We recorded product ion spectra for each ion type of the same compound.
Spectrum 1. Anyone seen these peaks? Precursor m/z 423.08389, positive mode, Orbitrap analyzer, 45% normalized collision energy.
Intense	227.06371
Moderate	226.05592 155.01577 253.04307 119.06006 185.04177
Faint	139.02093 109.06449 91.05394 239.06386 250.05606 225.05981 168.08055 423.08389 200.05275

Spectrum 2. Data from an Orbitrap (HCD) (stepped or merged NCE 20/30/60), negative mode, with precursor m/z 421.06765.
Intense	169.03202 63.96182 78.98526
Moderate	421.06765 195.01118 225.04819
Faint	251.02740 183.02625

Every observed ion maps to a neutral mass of 422.0766 from 423.08389 as [M+H]+; 422.0749 from 421.06765 as [M-H]-.
Molecular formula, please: C22H18N2O3S2. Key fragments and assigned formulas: from the [M+H]+ precursor, 253.04307 C14H9N2OS+, 227.06371 C13H11N2S+, 155.01577 C7H7O2S+, 139.02093 C7H7OS+. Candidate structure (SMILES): Cc1ccc(S(=O)(=O)CC(=O)Nc2nc(-c3ccc4ccccc4c3)cs2)cc1.
